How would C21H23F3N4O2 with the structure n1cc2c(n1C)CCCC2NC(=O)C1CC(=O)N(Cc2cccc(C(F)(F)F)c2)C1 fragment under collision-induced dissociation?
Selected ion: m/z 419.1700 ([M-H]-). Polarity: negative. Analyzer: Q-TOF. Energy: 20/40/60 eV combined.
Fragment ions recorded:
m/z          intensidade  atribuição
97.017       2
98.025       23           C4H4NO2-
232.110      74           C12H14N3O2-
256.059      2            C12H9F3NO2-
285.086      13           C13H12F3N2O2-
419.170      100          C21H22F3N4O2-
